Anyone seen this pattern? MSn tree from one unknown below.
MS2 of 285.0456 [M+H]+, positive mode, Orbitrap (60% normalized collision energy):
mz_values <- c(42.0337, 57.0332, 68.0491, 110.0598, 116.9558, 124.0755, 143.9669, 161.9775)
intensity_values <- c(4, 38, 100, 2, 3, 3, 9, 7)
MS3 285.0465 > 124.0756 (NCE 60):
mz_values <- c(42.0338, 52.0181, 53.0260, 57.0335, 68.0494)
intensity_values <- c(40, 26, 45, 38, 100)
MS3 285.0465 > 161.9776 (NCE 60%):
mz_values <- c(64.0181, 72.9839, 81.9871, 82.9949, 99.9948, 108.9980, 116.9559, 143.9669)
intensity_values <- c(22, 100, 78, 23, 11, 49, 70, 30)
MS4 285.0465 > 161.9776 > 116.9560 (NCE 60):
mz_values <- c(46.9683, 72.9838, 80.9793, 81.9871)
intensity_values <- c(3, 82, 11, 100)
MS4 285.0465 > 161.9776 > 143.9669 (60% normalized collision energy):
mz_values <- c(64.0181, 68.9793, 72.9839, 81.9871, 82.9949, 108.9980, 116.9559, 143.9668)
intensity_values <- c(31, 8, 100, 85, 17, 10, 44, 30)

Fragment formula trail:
C12H14ClN2O2S+ -(C5H4ClNOS)-> C7H10NO+
C12H14ClN2O2S+ -(C7H9NO)-> C5H5ClNOS+ -(CH3NO)-> C4H2ClS+
C12H14ClN2O2S+ -(C7H9NO)-> C5H5ClNOS+ -(H2O)-> C5H3ClNS+
FORMULA: C12H13ClN2O2S
SMILES: CCc1onc(C)c1C[S+]([O-])c1ncccc1Cl
